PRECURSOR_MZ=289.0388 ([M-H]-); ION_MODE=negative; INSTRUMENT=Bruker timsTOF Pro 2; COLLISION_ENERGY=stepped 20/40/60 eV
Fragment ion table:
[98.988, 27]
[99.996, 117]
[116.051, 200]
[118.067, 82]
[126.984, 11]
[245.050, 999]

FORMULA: C14H11ClN2O3
SMILES: O=C(O)C1CN(C(=O)c2cc(Cl)c[nH]2)c2ccccc21
